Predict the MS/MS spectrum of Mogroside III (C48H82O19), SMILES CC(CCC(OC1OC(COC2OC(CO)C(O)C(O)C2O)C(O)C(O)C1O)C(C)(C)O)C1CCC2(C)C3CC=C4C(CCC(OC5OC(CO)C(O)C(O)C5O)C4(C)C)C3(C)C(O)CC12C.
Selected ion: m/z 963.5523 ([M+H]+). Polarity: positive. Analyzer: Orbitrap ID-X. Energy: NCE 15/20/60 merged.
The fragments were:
(85.028, 100%) (C4H5O2+),(95.085, 54%),(97.028, 31%) (C5H5O2+)
(105.070, 33%),(107.085, 42%),(109.101, 38%)
(119.085, 49%),(127.039, 35%) (C6H7O3+),(133.101, 33%)
(145.050, 99%) (C6H9O4+),(145.101, 31%),(159.117, 31%)
(163.060, 49%) (C6H11O5+),(325.114, 39%) (C12H21O10+),(423.363, 55%)
(441.374, 49%)
